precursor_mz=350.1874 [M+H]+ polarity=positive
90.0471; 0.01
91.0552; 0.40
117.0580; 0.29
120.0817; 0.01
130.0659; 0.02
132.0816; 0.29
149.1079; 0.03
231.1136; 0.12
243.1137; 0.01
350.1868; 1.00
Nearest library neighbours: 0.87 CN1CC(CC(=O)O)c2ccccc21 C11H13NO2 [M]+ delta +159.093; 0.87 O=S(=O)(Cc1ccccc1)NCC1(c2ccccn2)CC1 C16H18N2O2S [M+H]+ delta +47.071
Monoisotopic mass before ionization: 349.1790
Molecular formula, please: C21H23N3O2
Annotated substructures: amide, lactam, benzene ring, pyridine
Tentative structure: C1CC1(CNC(=O)C1CC(=O)N(Cc2ccccc2)C1)c1ccccn1
Name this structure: 1-benzyl-5-oxo-N-{[1-(pyridin-2-yl)cyclopropyl]methyl}pyrrolidine-3-carboxamide
Instrument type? Bruker timsTOF Pro 2
Energy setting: stepped 20/40/60 eV
Collision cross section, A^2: 178.9
